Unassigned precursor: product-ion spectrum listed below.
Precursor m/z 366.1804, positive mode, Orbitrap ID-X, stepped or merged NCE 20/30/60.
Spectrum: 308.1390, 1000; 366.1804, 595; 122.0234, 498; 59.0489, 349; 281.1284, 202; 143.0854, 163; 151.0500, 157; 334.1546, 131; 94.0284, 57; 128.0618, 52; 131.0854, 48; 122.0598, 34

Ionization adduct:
[M+H]+
Q: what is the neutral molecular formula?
C21H23N3O3
In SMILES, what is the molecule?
COCCOc1cc(C(=O)N2CCC(C#N)(c3ccccc3)CC2)ccn1
Which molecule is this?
1-[2-(2-methoxyethoxy)pyridine-4-carbonyl]-4-phenylpiperidine-4-carbonitrile
